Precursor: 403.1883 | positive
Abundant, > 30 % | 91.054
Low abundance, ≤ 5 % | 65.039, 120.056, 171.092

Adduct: [M+H]+
Candidate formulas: C16H28Cl2N8 (-0.9 ppm), C22H22N6O2 (+1.5 ppm), C19H31ClF4S (+9.7 ppm); 115 CHNOPSFCl formulas within 10 ppm
Empirical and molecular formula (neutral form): C22H22N6O2
Composition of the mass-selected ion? C22H23N6O2+
Functional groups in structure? amide, benzene ring, pyridine, pyrazole
Structure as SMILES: CN(Cc1cnn(Cc2ccccc2)c1)C(=O)CCc1nc(-c2ccccn2)no1
Instrument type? Bruker timsTOF Pro 2
Energy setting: 60 eV
Collision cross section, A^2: 183.2
